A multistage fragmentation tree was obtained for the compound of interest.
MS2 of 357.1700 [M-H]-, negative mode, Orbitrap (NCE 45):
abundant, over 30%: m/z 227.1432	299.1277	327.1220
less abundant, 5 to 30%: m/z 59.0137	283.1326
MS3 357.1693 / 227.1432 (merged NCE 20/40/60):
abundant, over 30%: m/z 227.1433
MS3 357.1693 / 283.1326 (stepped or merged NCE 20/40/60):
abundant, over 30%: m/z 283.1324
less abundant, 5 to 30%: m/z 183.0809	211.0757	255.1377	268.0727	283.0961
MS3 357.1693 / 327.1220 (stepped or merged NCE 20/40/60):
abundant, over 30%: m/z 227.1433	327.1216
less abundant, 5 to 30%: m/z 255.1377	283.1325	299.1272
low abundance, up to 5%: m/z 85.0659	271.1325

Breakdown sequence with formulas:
C21H25O5-, minus C3H6O2 gives C18H19O3-
C21H25O5-, minus C2H6 gives C19H19O5-
Formula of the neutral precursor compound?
C21H26O5
Structural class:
Diarylheptanoids / Cyclic diarylheptanoids
Output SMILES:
C1(O)CCCCc2cc(c(O)c(OC)c2OC)-c2cc(ccc2O)CC1
